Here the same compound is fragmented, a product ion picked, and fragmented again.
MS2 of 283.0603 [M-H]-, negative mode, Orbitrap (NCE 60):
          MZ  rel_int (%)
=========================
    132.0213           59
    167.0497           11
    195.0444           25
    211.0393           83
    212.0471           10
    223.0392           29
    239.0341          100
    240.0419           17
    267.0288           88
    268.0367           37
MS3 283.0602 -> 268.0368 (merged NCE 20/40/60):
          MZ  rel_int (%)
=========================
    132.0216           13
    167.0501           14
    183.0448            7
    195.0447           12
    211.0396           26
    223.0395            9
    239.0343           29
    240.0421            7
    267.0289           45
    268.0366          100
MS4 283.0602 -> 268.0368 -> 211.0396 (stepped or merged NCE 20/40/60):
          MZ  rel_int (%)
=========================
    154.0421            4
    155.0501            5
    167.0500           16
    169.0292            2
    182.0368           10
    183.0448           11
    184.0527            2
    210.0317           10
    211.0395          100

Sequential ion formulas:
C16H11O5- -(CH3)-> C15H8O5-
Formula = C16H12O5
Name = biochanin A
Smiles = COc1ccc(-c2coc3cc(O)cc(O)c3c2=O)cc1
Main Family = Fabaceae
